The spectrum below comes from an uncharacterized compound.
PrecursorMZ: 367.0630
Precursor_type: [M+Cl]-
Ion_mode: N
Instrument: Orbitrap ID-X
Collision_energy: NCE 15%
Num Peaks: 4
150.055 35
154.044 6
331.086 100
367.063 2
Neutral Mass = 332.0943
Precursor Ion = C15H16ClN4O3S-
Fragments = 331.086 C15H15N4O3S-, 154.044 C6H8N3S-, 150.055 C8H8NO2-
Neutral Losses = ClH (hydrogen chloride) to 331.086
Formula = C15H16N4O3S
Rdbe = 10
Groups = ester, methoxy, urea, thioether, benzene ring, pyrazole
Smiles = COC(=O)c1ccc(NC(=O)Nc2c3c(nn2C)CSC3)cc1
